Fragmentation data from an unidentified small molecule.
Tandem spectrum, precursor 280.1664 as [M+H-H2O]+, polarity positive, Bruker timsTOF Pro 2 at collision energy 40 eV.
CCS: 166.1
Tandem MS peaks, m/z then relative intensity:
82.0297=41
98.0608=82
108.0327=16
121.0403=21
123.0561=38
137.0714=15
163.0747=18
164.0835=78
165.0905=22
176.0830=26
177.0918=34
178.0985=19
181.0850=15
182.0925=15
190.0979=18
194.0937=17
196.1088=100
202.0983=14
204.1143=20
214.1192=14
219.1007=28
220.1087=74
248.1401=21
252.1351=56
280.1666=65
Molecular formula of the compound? C14H23N3O4. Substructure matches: lactam; methoxy; urea. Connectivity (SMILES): COC1COCC1NC(=O)NCC1CC(=O)N(C2CC2)C1. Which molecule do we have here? rac-1-[(1-cyclopropyl-5-oxopyrrolidin-3-yl)methyl]-3-[(3R,4R)-4-methoxyoxolan-3-yl]urea.
